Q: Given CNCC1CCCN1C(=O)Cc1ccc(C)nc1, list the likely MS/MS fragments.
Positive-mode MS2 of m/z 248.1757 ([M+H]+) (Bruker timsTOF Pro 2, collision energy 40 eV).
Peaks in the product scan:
Intense, > 30 % | 84.081 [C5H10N+] 106.065 [C7H8N+] 134.060 [C8H8NO+]
Moderate, 5–30 % | 77.039 [C6H5+] 79.055 [C6H7+] 217.133 [C13H17N2O+]
Collision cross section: 161.4
